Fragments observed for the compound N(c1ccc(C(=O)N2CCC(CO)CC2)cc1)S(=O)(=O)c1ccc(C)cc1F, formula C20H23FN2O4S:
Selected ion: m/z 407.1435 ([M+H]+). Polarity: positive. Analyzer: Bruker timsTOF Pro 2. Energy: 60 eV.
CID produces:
(83.0297,51)
(91.0423,374)
(92.0259,90) (C6H4O+)
(109.0454,348) (C7H6F+)
(114.0918,39) (C6H12NO+)
(116.1078,37) (C6H14NO+)
(118.0293,32)
(119.0372,1000)
(120.0449,366) (C7H6NO+)
(125.0405,236)
(137.0515,75)
(157.0127,111) (C7H6FOS+)
(173.0077,256) (C7H6FO2S+)
(181.9915,40)
(292.0460,233) (C14H11FNO3S+)
